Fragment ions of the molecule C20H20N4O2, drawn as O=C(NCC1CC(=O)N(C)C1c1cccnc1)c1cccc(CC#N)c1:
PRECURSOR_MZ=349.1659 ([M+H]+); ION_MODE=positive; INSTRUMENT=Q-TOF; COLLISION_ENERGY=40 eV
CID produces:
strong (>30%): 144.045
medium (5-30%): 116.050 177.102 146.060
weak (<5%): 118.065 132.081 130.065 89.039
CCS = 180.9
